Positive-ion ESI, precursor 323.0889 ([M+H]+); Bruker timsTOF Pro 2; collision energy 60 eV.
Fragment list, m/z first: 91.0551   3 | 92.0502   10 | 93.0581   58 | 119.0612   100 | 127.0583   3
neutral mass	322.0810
precursor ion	C15H19N2O2S2+
fragments	119.0612 C7H7N2+, 93.0581 C6H7N+, 92.0502 C6H6N+
formula	C15H18N2O2S2
rdbe	8
groups	aniline nitrogen; sulfonamide; pyridine; thiophene
smiles	CC(C)(C)c1ccc(S(=O)(=O)N2CCc3cnccc32)s1
